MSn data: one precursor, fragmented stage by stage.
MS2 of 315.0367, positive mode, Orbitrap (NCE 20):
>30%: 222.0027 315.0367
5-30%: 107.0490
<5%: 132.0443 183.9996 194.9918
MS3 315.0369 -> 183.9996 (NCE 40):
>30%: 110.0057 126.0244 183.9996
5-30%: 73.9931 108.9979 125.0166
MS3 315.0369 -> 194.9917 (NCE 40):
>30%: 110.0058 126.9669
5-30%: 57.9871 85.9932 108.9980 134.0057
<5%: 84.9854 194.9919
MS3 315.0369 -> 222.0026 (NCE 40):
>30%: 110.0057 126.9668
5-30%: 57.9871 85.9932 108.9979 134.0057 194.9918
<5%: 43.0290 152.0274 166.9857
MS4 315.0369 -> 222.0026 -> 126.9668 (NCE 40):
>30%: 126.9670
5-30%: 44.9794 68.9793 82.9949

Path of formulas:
C14H11N4OS2+ -(C6H5O)-> C8H6N4S2+
{"adduct": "[M+H]+", "formula": "C14H10N4OS2", "smiles": "c1ccccc1OCc1nn2c(-c3cccs3)nnc2s1"}
